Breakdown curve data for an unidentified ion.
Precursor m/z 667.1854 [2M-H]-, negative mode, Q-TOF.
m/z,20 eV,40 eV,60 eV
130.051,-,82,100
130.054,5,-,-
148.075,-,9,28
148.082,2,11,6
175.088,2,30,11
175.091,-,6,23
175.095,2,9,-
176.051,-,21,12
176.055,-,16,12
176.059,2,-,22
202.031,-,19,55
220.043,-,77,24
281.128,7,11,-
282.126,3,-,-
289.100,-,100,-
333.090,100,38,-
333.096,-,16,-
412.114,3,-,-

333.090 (C16H14FN2O5-) is most intense at low collision energy but is overtaken by 130.051 (C5H8NO3-) at high collision energy.
fragments	333.090 C16H14FN2O5-; 289.100 C15H14FN2O3-; 202.031 C11H5FNO2-; 176.051 C10H7FNO-; 130.051 C5H8NO3-
formula	C16H15FN2O5
smiles	O=C(O)C1COCCN1C(=O)Cc1coc(-c2ccc(F)cc2)n1
